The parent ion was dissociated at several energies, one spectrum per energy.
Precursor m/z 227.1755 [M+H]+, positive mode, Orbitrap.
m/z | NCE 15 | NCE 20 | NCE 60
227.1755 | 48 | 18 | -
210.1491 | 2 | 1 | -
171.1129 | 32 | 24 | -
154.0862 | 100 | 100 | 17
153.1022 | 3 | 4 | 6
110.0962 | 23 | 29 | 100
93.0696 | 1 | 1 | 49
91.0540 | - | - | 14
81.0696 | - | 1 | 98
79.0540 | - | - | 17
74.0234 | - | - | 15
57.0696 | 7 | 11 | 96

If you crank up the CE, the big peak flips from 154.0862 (C8H12NO2+) to 110.0962 (C7H12N+).
FRAGMENTS: 171.1129 C8H15N2O2+, 154.0862 C8H12NO2+, 110.0962 C7H12N+, 93.0696 C7H9+, 91.0540 C7H7+, 81.0696 C6H9+, 79.0540 C6H7+, 74.0234 C2H4NO2+
FORMULA: C12H22N2O2
SMILES: CC(C)(C)OC(=O)N1CC2CC(N)CC2C1
